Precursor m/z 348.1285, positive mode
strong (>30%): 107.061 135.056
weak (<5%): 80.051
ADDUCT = [M+H]+
CANDIDATE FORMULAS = C15H20ClF2N3O2 (0.0 ppm), C11H18F5N5S (+2.6 ppm), C18H19ClFN3O (+3.3 ppm), C10H25N3O6S2 (+7.9 ppm); 71 CHNOPSFCl formulas within 10 ppm
FORMULA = C18H19ClFN3O
SMILES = O=C(CCc1ncccn1)N1CCC(F)(c2ccccc2Cl)CC1
NAME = 1-[4-(2-chlorophenyl)-4-fluoropiperidin-1-yl]-3-(pyrimidin-2-yl)propan-1-one
INSTRUMENT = Bruker timsTOF Pro 2
COLLISION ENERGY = 40 eV
CCS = 179.1
